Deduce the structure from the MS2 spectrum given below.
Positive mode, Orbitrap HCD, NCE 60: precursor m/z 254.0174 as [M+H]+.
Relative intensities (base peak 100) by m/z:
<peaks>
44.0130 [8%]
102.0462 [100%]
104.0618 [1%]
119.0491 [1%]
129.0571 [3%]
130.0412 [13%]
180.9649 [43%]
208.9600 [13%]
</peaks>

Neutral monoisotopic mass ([M+H]+): 254.0174 - 1.0073 = 253.0101 Da
Elemental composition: C11H12BrNO, -0.4 ppm, RDBE 6.
Taking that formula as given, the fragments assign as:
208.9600 C9H6BrO+, loss of dimethylamine or ethylamine (C2H7N)
180.9649 C8H6Br+, loss of C3H7NO
130.0412 C9H6O+, loss of C2H7BrN
102.0462 C8H6+, loss of C3H7BrNO
44.0130 CH2NO+, loss of C10H11Br
Assigned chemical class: Cinnamic acids and derivatives / Cinnamic acid amides
Our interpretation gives Cinromide (C11H12BrNO): CCNC(=O)C=Cc1cccc(Br)c1
